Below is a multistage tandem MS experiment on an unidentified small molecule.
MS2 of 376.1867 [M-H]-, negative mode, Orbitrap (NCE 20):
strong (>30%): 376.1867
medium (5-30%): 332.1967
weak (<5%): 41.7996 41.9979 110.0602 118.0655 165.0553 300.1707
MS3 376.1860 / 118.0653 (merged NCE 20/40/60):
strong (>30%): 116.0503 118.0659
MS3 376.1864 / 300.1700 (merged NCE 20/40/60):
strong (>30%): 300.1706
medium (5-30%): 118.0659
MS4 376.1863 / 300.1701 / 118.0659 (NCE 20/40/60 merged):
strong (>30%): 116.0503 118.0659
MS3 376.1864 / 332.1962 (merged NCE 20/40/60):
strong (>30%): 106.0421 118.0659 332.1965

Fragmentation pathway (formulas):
C19H26N3O5-, minus C11H18N2O5 gives C8H8N-
C19H26N3O5-, minus C2H4O3 gives C17H22N3O2-, minus C9H14N2O2 gives C8H8N-
C19H26N3O5-, minus CO2 gives C18H26N3O3-
1. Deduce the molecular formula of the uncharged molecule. C19H27N3O5
2. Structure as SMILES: COc1cc(C(=O)O)ccc1CCNC(=O)C1CCN(C(=O)N(C)C)CC1
